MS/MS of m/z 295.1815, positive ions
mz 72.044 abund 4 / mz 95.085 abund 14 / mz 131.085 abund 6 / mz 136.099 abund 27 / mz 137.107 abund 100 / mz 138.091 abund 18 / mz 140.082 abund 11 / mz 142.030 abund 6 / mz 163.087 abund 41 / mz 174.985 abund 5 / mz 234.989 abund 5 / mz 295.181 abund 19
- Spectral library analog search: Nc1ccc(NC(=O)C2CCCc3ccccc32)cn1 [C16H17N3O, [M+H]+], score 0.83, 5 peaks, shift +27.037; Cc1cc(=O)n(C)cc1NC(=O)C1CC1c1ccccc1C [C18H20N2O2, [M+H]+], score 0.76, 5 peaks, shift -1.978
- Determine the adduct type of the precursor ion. [M+H]+
- Candidate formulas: C16H23FN2O2 (-0.5 ppm), C17H27O2P (-2.2 ppm), C9H23FN8S (-2.8 ppm), C19H22N2O (+3.4 ppm), C13H24F2N2O3 (-4.3 ppm); 8 CHNOPSFCl formulas within 5 ppm
- Formula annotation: C19H22N2O
- Elemental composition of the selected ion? C19H23N2O+
- Structure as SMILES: Cc1cc(C)c(NC(=O)C2CC2c2ccccc2C)c(C)n1
- Instrument: Orbitrap ID-X
- Energy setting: NCE 45%
